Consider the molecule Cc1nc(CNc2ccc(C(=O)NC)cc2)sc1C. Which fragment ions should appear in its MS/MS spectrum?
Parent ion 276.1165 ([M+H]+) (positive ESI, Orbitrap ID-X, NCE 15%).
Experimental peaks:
m/z (Th) = 276.1172,245.0747,219.0954,151.0867,126.0372,120.0445
I = 7,11,11,64,100,11
